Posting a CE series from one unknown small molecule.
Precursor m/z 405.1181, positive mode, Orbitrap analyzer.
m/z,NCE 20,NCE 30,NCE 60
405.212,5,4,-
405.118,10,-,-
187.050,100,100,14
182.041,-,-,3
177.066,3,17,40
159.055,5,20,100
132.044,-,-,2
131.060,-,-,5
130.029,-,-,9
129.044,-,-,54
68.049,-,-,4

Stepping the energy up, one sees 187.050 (C10H7N2O2+) lose its lead to 159.055 (C9H7N2O+).
Question: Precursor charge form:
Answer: [M+H]+
Question: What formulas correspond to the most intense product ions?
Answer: 187.050 C10H7N2O2+; 177.066 C9H9N2O2+; 159.055 C9H7N2O+; 129.044 C8H5N2+
Question: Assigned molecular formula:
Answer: C19H15F3N4O3
Question: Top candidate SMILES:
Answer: C(C(=O)N1CC(Oc2ccnc(C(F)(F)F)c2)C1)n1cnc2ccccc2c1=O
